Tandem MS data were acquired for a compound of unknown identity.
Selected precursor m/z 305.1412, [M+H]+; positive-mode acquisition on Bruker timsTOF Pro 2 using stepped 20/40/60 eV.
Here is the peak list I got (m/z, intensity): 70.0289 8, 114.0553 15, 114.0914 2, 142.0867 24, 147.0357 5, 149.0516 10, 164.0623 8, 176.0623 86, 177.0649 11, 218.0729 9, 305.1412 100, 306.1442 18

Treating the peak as [M+H]+ leaves a neutral of 305.1412 - 1.0073 = 304.1339 Da.
With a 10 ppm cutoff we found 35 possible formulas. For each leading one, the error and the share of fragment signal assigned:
C16H21N2O2P -0.5 ppm, 91%
C15H17FN4O2 +1.2 ppm, 91%
C18H16N4O +5.0 ppm, 78%
C8H14F2N10O +6.3 ppm, 88%
C10H20N6O3S +7.1 ppm, 86%
Fragment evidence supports C15H17FN4O2 and C16H21N2O2P equally; accepted formula C15H17FN4O2 at +1.2 ppm with RDBE 9.
Top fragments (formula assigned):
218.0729 C11H9FN3O+, loss of morpholine (C4H9NO)
176.0623 C9H7FN3+, loss of C6H11NO2
164.0623 C8H7FN3+, loss of C7H11NO2
149.0516 C8H6FN2+, loss of C7H12N2O2
142.0867 C7H12NO2+, loss of C8H6FN3
114.0553 C5H8NO2+, loss of C10H10FN3
70.0289 C3H4NO+, loss of C12H14FN3O
Structure: O=C(CCNc1ncnc2cccc(F)c12)N1CCOCC1 (C15H17FN4O2).
